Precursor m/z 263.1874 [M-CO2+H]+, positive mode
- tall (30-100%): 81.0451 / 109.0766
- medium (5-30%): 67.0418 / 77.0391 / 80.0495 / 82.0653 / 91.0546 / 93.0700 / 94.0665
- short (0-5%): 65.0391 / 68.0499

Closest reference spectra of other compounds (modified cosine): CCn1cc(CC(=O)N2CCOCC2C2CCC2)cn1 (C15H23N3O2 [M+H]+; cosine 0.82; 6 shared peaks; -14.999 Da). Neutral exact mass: 306.1692. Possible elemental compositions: C12H23FN4O4 (-1.2 ppm), C15H22N4O3 (+2.5 ppm), C9H23N8O2P (+5.9 ppm); 15 CHNOPSFCl formulas within 10 ppm. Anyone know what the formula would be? C15H22N4O3. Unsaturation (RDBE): 7. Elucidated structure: CN1CCC2OCCN(C(=O)c3cc(C(N)=O)cn3C)C2C1. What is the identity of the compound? 1-methyl-5-{6-methyl-octahydro-2H-pyrido[4,3-b][1,4]oxazine-4-carbonyl}-1H-pyrrole-3-carboxamide. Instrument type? Bruker timsTOF Pro 2. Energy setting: 60 eV. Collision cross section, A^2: 167.9.
